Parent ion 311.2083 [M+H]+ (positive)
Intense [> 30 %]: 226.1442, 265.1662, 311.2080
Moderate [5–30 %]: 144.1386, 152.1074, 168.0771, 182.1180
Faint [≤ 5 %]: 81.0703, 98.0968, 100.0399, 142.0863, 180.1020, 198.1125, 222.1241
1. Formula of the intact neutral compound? C15H26N4O3
2. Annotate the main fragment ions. 265.1662 C13H21N4O2+; 168.0771 C7H10N3O2+; 144.1386 C8H18NO+
3. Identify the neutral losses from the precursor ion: C2H6O (ethanol) to 265.1662
4. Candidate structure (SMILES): CCOCC1CCCCN1C(=O)CCc1nc(N(C)C)no1
5. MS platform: Bruker timsTOF Pro 2
6. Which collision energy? 20 eV
7. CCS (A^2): 175.1
